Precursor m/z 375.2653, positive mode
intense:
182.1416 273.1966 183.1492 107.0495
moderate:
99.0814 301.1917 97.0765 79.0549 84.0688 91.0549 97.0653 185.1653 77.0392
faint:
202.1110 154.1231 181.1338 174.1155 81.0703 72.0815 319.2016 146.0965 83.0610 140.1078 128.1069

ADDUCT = [M+H]+
NEUTRAL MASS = 374.2569
FORMULA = C22H34N2O3
PRECURSOR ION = C22H35N2O3+
SMILES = CC(C)(C)OC(C(=O)N1CCN(CC2CCOCC2)CC1)c1ccccc1
INSTRUMENT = Bruker timsTOF Pro 2
COLLISION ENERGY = 40 eV
CCS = 197.0
